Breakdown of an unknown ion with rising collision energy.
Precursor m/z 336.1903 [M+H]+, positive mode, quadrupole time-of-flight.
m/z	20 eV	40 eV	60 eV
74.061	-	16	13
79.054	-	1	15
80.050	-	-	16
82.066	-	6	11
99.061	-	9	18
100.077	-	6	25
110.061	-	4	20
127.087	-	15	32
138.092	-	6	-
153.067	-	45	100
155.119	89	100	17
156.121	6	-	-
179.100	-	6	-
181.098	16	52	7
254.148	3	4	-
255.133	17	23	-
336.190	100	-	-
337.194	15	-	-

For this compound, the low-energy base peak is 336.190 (C15H25F3N3O2+) and the high-energy base peak is 153.067 (C7H9N2O2+).
Label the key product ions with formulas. 181.098 C9H13N2O2+; 155.119 C8H15N2O+; 153.067 C7H9N2O2+; 127.087 C6H11N2O+; 100.077 C5H10NO+; 99.061 C6H8F+; 82.066 C5H8N+; 80.050 C5H6N+. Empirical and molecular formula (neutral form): C15H24F3N3O2. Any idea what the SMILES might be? CCC(C)C(NC(=O)N1CC(NC(=O)C2CCC2)C1)C(F)(F)F.
